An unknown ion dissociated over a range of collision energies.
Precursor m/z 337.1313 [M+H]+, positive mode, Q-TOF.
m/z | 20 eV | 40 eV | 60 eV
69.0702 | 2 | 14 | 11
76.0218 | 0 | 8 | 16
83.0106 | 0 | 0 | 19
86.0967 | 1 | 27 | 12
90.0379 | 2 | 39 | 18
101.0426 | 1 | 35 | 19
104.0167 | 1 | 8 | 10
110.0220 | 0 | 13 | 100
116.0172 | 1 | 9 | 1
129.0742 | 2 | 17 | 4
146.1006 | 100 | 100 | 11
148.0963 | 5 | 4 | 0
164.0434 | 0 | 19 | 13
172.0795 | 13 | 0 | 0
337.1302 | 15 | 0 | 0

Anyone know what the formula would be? C13H19F3N4OS
Putative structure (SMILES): CC(C)C1CN(C(=O)Nc2cnn(CC(F)(F)F)c2)CCS1
